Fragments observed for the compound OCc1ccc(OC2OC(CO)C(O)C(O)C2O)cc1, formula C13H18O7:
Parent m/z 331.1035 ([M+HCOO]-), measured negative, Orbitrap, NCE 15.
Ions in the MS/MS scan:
high [above 30% of base peak]: 44.9978 [CHO2-] | mid [5-30%]: 123.0448 [C7H7O2-]	285.0964 [C13H17O7-]	331.1015 | low [below 5%]: 161.0452 [C6H9O5-]
